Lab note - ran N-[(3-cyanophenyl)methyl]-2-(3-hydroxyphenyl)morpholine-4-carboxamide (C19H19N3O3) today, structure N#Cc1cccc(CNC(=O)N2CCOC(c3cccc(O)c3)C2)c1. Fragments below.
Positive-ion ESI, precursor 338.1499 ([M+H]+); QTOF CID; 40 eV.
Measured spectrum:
> 91.0547,28 "C7H7+"
> 107.0500,19 "C7H7O+"
> 116.0506,32 "C8H6N+"
> 117.0715,17 "C9H9+"
> 121.0654,21 "C8H9O+"
> 127.0553,21 "C10H7+"
> 134.0606,16 "C8H8NO+"
> 135.0687,62 "C8H9NO+"
> 136.0763,37 "C8H10NO+"
> 145.0658,17 "C10H9O+"
> 162.0925,30 "C10H12NO+"
> 180.1027,100 "C10H14NO2+"
Collision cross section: 175.4
